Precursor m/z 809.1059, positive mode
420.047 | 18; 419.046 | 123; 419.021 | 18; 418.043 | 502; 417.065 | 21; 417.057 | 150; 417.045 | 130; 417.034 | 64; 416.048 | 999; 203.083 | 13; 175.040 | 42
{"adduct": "[2M+Na]+", "formula": "C19H14ClF2NO4", "groups": "ester, amide, benzene ring, furan, aryl fluoride, aryl chloride", "smiles": "CCOC(=O)c1oc2ccccc2c1CNC(=O)c1cc(F)c(F)cc1Cl", "instrument": "Bruker timsTOF Pro 2", "collision_energy": "60 eV", "ccs": "264.6"}
